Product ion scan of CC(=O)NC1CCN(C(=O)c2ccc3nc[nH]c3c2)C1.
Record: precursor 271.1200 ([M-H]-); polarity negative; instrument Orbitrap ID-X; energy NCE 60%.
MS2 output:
(229.1090 m/z, 24) "C12H13N4O-"
(212.0825 m/z, 40) "C12H10N3O-"
(142.0406 m/z, 32) "C8H4N3-"
(125.0716 m/z, 32) "C6H9N2O-"
(117.0454 m/z, 90) "C7H5N2-"
(116.0377 m/z, 100) "C7H4N2-"
(58.0294 m/z, 47) "C2H4NO-"
(41.9981 m/z, 41) "CNO-"
